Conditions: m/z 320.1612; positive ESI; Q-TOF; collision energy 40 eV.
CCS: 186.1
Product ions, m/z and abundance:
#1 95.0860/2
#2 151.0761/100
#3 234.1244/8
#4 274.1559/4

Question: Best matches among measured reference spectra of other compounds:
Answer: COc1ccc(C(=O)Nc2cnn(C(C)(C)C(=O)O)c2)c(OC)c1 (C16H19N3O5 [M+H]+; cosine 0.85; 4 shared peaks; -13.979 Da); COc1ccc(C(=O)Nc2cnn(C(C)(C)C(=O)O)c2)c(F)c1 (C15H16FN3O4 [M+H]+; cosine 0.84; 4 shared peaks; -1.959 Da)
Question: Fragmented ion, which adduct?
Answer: [M+H]+
Question: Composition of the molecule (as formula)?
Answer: C16H21N3O4
Question: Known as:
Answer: 2-[4-(4,5-diethylfuran-2-amido)-1H-pyrazol-1-yl]-2-methylpropanoic acid
Question: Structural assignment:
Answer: C(C)c1oc(C(=O)Nc2cnn(C(C)(C)C(=O)O)c2)cc1CC
